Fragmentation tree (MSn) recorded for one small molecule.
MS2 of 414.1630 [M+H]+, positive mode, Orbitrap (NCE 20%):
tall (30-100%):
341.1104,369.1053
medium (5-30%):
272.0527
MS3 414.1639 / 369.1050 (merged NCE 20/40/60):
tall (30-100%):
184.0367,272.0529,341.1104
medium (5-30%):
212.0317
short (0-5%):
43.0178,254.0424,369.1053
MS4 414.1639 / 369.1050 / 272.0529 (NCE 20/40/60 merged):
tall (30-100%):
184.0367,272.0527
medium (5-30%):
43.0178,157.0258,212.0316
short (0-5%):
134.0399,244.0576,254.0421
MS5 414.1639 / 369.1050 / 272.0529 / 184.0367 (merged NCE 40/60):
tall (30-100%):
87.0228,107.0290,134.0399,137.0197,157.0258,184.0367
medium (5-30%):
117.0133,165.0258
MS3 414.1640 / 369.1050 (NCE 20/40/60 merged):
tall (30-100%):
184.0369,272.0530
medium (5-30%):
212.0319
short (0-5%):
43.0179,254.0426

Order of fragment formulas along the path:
C19H23F3N3O4+, minus C2H7N gives C17H16F3N2O4+
C19H23F3N3O4+, minus C2H7N gives C17H16F3N2O4+
Q: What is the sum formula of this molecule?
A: C19H22F3N3O4
Q: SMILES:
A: COCCN(CC(=O)N(C)C)C(=O)c1nc(-c2cccc(C(F)(F)F)c2)oc1C
